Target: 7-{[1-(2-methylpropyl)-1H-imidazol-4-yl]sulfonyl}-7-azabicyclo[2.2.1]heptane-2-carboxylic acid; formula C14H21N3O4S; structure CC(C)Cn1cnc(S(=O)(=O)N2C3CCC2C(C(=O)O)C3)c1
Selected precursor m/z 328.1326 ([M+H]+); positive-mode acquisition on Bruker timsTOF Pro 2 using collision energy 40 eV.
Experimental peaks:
s (above 30% of base peak)	187.054
m (5-30%)	77.039; 79.055; 84.082; 107.050; 130.991; 148.018; 204.081; 205.065
w (below 5%)	80.050; 94.066; 123.092
